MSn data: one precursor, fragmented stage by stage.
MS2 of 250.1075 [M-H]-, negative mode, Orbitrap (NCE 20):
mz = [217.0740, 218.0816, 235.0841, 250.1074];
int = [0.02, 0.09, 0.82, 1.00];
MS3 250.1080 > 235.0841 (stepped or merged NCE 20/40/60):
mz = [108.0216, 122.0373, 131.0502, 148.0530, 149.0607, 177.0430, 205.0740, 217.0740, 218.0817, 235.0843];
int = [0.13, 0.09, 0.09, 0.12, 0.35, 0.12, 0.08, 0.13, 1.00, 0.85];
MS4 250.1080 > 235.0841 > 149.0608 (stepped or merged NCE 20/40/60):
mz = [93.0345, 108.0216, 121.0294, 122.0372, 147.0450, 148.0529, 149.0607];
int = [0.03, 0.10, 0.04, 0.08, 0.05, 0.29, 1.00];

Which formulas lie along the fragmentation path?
C13H16NO4- -(CH3)-> C12H13NO4- -(C3H4NO2)-> C9H9O2-
{"formula": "C13H17NO4", "smiles": "C=CCc1cc(OC)c(O)c(C(=O)NCCO)c1", "name": "Alibendol"}
